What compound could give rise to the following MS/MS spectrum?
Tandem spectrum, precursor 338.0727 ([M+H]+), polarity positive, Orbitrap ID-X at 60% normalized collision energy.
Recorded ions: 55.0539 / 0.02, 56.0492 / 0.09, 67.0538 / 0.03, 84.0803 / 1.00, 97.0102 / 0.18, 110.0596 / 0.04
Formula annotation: C15H16ClN3O2S. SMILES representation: O=C(Cc1cccs1)N1CCCC(Oc2ncc(Cl)cn2)C1.
